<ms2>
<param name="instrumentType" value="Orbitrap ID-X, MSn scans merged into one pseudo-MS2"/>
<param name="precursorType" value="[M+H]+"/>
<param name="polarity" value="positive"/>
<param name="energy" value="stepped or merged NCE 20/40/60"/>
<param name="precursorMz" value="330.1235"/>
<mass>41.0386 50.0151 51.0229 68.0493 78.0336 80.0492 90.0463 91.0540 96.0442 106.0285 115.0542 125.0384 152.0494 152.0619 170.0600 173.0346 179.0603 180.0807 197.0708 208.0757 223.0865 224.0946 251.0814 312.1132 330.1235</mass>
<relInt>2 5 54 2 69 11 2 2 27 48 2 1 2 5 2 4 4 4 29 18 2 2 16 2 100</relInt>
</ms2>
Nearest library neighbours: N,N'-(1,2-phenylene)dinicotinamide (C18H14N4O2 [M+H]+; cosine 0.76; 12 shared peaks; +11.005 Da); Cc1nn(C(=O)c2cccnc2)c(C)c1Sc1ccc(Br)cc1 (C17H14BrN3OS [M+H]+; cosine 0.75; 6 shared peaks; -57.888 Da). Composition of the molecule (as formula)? C20H15N3O2. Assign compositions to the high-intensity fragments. 251.0814 C15H11N2O2+, 208.0757 C14H10NO+, 197.0708 C12H9N2O+, 106.0285 C6H4NO+, 78.0336 C5H4N+. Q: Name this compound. N-[4-(1-oxo-1,3-dihydro-2H-isoindol-2-yl)phenyl]nicotinamide. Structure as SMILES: c1ccc2c(c1)CN(c1ccc(NC(=O)c3cccnc3)cc1)C2=O.
